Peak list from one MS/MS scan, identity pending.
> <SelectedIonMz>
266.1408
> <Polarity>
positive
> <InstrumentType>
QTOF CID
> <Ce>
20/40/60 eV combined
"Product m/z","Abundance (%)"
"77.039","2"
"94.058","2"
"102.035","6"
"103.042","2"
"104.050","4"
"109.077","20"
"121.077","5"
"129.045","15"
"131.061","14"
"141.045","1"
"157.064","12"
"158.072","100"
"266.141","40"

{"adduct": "[M+H]+", "formula": "C15H15N5", "smiles": "Cn1cnc2c1CCN(c1ncnc3ccccc13)C2"}
